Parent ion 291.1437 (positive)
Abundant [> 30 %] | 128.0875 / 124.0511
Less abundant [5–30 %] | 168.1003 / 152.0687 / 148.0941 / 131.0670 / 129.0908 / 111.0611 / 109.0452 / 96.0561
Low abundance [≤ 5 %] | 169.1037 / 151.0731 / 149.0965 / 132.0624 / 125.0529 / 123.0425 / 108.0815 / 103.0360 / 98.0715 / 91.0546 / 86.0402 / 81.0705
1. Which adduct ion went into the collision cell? [M+H]+
2. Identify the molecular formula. C12H17F3N4O
3. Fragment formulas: 168.1003 C7H13F3N+; 152.0687 C6H9F3N+; 148.0941 C7H12F2N+; 128.0875 C7H11FN+; 124.0511 C5H6N3O+
4. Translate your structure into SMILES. Cn1ccc(NC(=O)N2CCC(C(F)(F)F)C2(C)C)n1
5. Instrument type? Bruker timsTOF Pro 2
6. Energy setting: 40 eV
7. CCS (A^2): 161.1
